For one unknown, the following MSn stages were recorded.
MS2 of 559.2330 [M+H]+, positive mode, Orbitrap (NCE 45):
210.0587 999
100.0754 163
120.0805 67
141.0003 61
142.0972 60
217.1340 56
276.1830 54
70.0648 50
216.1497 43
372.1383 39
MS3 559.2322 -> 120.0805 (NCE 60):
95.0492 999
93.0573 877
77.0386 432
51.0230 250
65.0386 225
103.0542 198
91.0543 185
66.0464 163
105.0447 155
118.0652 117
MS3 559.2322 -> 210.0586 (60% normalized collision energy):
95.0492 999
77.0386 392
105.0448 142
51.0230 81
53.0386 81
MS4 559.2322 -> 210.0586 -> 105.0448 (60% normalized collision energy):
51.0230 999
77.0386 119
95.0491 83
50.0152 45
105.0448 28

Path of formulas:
C26H35N6O6S+ -(C18H25N5O6S)-> C8H10N+
C26H35N6O6S+ -(C16H23N5O4)-> C10H12NO2S+
Formula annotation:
C26H34N6O6S
What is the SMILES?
NC(N)=NCCCCC(=O)Nc1ccc(CC(NC(=O)C2CCCN2S(=O)(=O)c2ccccc2)C(=O)O)cc1
